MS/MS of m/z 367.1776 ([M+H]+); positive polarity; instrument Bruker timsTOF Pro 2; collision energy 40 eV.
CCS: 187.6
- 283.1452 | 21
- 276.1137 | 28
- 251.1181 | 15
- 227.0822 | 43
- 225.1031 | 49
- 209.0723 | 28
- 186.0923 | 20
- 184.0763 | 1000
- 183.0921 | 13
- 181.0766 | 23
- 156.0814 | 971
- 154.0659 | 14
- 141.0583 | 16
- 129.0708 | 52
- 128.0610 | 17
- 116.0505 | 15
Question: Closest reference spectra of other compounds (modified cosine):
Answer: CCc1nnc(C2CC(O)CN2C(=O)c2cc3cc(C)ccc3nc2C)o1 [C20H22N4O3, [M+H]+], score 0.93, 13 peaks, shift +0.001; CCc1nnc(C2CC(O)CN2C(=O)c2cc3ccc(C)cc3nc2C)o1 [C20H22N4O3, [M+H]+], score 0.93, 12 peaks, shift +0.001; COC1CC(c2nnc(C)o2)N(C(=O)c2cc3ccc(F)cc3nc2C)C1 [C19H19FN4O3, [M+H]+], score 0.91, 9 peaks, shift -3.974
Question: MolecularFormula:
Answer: C20H22N4O3
Question: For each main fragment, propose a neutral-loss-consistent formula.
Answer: 225.1031 C14H13N2O+; 184.0763 C12H10NO+; 156.0814 C11H10N+
Question: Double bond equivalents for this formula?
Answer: 12
Question: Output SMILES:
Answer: COC1CC(c2nnc(C)o2)N(C(=O)c2cc3cc(C)ccc3nc2C)C1
